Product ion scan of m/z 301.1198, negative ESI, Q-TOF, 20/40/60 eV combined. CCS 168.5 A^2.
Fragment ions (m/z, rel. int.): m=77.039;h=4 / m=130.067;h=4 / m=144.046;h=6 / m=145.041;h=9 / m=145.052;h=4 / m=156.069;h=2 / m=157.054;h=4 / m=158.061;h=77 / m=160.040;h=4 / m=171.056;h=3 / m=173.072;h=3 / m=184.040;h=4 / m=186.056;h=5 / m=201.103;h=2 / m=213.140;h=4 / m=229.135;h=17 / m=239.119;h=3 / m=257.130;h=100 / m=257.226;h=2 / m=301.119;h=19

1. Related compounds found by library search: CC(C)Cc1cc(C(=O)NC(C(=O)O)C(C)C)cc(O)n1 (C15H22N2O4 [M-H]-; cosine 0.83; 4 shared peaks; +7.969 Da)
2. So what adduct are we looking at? [M-H]-
3. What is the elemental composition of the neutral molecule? C16H18N2O4
4. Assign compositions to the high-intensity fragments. 257.130 C15H17N2O2-; 229.135 C14H17N2O-; 158.061 C10H8NO-
5. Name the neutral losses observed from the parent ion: CO2 (carbon dioxide) to 257.130
6. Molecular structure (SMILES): CC(C)CN1C(=O)c2ccccc2N2C(=O)CCC12C(=O)O
